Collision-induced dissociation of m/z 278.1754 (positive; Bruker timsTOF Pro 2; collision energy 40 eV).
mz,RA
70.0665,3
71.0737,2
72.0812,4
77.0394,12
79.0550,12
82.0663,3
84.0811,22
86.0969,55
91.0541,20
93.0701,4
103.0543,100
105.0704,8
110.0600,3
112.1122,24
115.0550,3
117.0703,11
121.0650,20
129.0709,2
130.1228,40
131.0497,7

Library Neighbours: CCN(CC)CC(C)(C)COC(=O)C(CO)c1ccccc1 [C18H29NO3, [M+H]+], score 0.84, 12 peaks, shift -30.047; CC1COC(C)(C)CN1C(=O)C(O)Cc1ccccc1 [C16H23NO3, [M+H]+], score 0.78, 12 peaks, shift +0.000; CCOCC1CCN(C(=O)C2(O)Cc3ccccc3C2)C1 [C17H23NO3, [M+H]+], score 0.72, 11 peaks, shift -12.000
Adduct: [M+H]+
Candidate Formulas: C16H23NO3 (+1.2 ppm), C10H24N5O2P (+4.9 ppm), C14H20FN5 (-7.8 ppm); 8 CHNOPSFCl formulas within 10 ppm
Formula: C16H23NO3
Smiles: CC1(C)CN(C(=O)C(O)Cc2ccccc2)CCCO1
